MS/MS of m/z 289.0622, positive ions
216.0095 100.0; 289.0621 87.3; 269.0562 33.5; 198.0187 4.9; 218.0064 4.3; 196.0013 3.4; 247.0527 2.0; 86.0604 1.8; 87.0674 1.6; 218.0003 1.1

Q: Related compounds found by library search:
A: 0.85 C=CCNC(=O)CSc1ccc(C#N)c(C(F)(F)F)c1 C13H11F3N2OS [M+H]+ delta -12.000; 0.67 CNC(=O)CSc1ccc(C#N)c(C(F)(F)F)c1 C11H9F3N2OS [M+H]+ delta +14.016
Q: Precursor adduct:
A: [M+H]+
Q: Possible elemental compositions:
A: C16H13ClO3 (-1.4 ppm), C12H11F3N2OS (+1.8 ppm), C10H16F3O2PS (-4.0 ppm), C9H9F5N2O3 (+5.5 ppm), C10H15ClF2O5 (-9.3 ppm); 58 CHNOPSFCl formulas within 10 ppm
Q: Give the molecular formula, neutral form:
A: C12H11F3N2OS
Q: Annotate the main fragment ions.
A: 269.0562 C12H11F2N2OS+; 216.0095 C9H5F3NS+; 198.0187 C9H6F2NS+
Q: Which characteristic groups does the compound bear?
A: amide; nitrile; thioether; benzene ring; trifluoromethyl
Q: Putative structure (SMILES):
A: FC(F)(F)c1cc(SCC(=O)NCC)ccc1C#N
Q: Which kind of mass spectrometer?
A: Bruker timsTOF Pro 2
Q: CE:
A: 20 eV
Q: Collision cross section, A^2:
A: 163.6
